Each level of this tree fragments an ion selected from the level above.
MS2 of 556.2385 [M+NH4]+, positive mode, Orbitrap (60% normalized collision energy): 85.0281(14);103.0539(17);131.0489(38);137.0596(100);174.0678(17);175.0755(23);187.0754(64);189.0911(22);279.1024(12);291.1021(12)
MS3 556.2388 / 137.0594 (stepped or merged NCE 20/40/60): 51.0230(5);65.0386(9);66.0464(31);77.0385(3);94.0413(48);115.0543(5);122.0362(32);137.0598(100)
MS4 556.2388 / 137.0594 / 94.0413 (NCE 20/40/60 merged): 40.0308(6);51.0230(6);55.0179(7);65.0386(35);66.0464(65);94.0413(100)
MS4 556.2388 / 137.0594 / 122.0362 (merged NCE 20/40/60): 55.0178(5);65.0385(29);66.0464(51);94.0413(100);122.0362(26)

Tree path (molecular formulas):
C26H38NO12+, minus C18H29NO10 gives C8H9O2+, minus C2H3O gives C6H6O+
C26H38NO12+, minus C18H29NO10 gives C8H9O2+, minus CH3 gives C7H6O2+
Formula:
C26H34O12
Identify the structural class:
Lignans, neolignans and related compounds / Lignan glycosides
Biosynthetic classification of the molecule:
Shikimates and Phenylpropanoids; Lignans
Which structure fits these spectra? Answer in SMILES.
COc1cc(CC2(O)COC(c3ccc(OC4OC(CO)C(O)C(O)C4O)c(OC)c3)C2CO)ccc1O
Give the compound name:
Olivil 4'-O-beta-D-glucopyranoside
